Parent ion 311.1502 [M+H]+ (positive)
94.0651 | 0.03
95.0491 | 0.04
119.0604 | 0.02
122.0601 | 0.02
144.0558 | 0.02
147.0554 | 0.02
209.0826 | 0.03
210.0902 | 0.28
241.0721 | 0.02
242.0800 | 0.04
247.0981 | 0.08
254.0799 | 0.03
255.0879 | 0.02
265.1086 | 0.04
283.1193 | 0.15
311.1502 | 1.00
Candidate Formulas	C17H18N4O2 (-0.2 ppm), C17H26OS2 (+1.3 ppm), C12H21F3N4S (-3.2 ppm), C14H19FN4O3 (-3.9 ppm), C12H18F4N4O (+4.0 ppm); 18 CHNOPSFCl formulas within 5 ppm
Formula	C17H18N4O2
Class	Organoheterocyclic compounds > Azoles > Triazoles
Smiles	c1(-c2ccccc2)nc2ncc(C(=O)OCC)c(CCC)n2n1
Instrument	Orbitrap ID-X
Collision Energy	stepped or merged NCE 15/20/45/60
